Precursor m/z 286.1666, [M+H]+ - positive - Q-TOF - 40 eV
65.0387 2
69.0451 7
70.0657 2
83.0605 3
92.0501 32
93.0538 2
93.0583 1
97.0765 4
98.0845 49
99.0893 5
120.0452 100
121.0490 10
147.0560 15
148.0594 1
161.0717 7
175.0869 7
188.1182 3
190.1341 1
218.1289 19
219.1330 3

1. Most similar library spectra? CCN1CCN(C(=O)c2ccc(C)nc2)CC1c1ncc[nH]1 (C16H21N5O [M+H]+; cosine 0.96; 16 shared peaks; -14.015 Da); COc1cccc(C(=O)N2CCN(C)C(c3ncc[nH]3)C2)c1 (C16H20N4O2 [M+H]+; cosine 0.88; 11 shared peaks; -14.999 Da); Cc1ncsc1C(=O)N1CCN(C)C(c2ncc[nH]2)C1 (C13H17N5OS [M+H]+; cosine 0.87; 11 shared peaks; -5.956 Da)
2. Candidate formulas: C15H19N5O (+1.3 ppm), C12H20FN5O2 (-2.7 ppm), C14H24ClN3O (-5.1 ppm); 15 CHNOPSFCl formulas within 10 ppm
3. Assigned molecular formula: C15H19N5O
4. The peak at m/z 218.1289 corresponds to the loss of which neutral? C3H4N2
5. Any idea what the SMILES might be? C1CN(C(=O)c2ccc(C)nc2)CC(c2ncc[nH]2)N1C
6. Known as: 2-(1H-imidazol-2-yl)-1-methyl-4-(6-methylpyridine-3-carbonyl)piperazine
